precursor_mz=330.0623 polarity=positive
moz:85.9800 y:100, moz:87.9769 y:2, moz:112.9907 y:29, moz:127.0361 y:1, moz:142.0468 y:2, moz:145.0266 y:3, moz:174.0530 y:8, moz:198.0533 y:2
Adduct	[M+H]+
Formula	C14H11ClF3N3O
Fragments	174.0530 C8H7F3N+; 145.0266 C7H4F3+; 112.9907 C4H2ClN2+
Smiles	n1cnc(C(=O)N(CC)c2ccc(C(F)(F)F)cc2)c(Cl)c1
Instrument	Bruker timsTOF Pro 2
Collision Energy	60 eV
Ccs	167.5
